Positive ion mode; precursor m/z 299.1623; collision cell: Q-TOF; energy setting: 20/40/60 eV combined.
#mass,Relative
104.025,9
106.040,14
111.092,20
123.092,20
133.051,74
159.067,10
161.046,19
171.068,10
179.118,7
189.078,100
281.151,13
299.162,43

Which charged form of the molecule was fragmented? [M+H]+
Candidate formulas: C15H18N6O (+2.7 ppm), C11H23FN2O6 (+3.4 ppm), C14H28ClFOS (+5.6 ppm), C19H22O3 (-6.3 ppm), C14H22N2O5 (+7.2 ppm); 29 CHNOPSFCl formulas within 10 ppm
Which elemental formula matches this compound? C15H18N6O
How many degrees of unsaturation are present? 10
Groups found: nitrile, pyrazole, pyrimidine
Which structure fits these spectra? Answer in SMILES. Cc1nn(C)c(C)c1C1OCCC1Nc1nccc(C#N)n1
Name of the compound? 2-{[(2R,3S)-2-(1,3,5-trimethyl-1H-pyrazol-4-yl)oxolan-3-yl]amino}pyrimidine-4-carbonitrile
